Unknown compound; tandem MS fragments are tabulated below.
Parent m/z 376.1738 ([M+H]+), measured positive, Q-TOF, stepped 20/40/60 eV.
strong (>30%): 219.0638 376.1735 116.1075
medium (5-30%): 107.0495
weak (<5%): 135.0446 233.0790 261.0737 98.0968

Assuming [M+H]+, what neutral mass results? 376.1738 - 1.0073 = 375.1665 Da.
74 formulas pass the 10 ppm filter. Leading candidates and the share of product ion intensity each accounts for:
C13H22FN7O5 -0.3 ppm, 100%
C14H26N5O5P -1.7 ppm, 100%
C18H24F3NO4 +2.1 ppm, 100%
C16H21N7O4 +2.7 ppm, 100%
C20H25NO6 -4.4 ppm, 100%
C18H24F3NO4 and C16H21N7O4 explain the fragments about equally well. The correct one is C18H24F3NO4 (+2.1 ppm, RDBE 6).
The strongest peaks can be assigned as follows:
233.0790 C11H12F3O2+, loss of C7H13NO2
219.0638 C10H10F3O2+, loss of C8H15NO2
116.1075 C6H14NO+, loss of C12H11F3O3
107.0495 C7H7O+, loss of C11H18F3NO3; hydroxybenzyl
Cleavage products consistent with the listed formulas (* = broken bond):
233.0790 *CCc1ccc(OCC(F)(F)F)c(OC)c1
219.0638 *Cc1ccc(OCC(F)(F)F)c(OC)c1
116.1075 *N1CC(C)OCC1C
107.0495 *c1ccc(*)c(OC)c1
Record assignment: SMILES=C(Oc1ccc(CCC(=O)N2CC(C)OCC2C)cc1OC)C(F)(F)F; formula=C18H24F3NO4
